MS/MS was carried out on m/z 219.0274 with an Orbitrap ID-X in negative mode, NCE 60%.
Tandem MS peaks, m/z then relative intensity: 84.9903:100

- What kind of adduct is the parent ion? [M-H]-
- Possible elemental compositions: C15H8S (0.0 ppm), C9H7F3O3 (-0.2 ppm), C7H4N6O3 (+0.9 ppm), C5H6F2N6S (+1.8 ppm); 8 CHNOPSFCl formulas within 5 ppm
- Formula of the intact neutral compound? C9H7F3O3
- Write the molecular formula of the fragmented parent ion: C9H6F3O3-
- Tentative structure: O=C(O)Cc1cccc(OC(F)(F)F)c1
